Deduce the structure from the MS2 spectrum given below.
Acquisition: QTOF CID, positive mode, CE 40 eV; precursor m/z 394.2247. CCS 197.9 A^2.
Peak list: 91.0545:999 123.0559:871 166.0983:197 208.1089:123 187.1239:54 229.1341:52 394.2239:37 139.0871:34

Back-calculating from [M+H]+, 394.2247 - 1.0073 yields a neutral mass of 393.2174 Da.
45 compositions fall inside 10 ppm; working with C22H27N5O2 (+2.4 ppm; RDBE 12).
Subformula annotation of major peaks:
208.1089 C10H14N3O2+, loss of C12H14N2
187.1239 C12H15N2+, loss of C10H13N3O2
166.0983 C8H12N3O+, loss of C14H16N2O
123.0559 C6H7N2O+, loss of C16H21N3O
91.0545 C7H7+, loss of C15H21N5O2; benzyl/tropylium
Annotated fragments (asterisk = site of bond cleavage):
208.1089 *C1COCCN1C(=O)c1cnn(C)c1C
187.1239 *c1c(C)nn(Cc2ccccc2)c1C
166.0983 *CCN(*)C(=O)c1cnn(C)c1C
123.0559 *C(=O)c1cnn(C)c1C
This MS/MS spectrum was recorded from Cc1nn(Cc2ccccc2)c(C)c1C1COCCN1C(=O)c1cnn(C)c1C, which has the formula C22H27N5O2.
